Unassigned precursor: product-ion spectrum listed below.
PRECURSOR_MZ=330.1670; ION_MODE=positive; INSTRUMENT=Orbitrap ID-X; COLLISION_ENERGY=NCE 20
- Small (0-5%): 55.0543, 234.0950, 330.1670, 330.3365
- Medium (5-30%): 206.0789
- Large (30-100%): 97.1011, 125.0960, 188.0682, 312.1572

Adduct [M+H]+ -> M = 330.1670 - 1.0073 = 329.1597 Da
Taking C17H22F3NO2 from the 18 candidates at 5 ppm (-1.6 ppm error, RDBE 6).
Reading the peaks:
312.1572 C17H21F3NO+, loss of water (H2O)
206.0789 C9H11F3NO+, loss of C8H12O
188.0682 C9H9F3N+, loss of C8H14O2
125.0960 C8H13O+, loss of C9H10F3NO
97.1011 C7H13+, loss of C10H10F3NO2
Matched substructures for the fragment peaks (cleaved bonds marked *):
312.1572 *C(CNC(=O)CC1CCCCC1)c1ccc(C(F)(F)F)cc1
206.0789 *NCC(O)c1ccc(C(F)(F)F)cc1
188.0682 *NCC(*)c1ccc(C(F)(F)F)cc1
125.0960 *C(=O)CC1CCCCC1
ID: O=C(CC1CCCCC1)NCC(O)c1ccc(C(F)(F)F)cc1  FORMULA: C17H22F3NO2
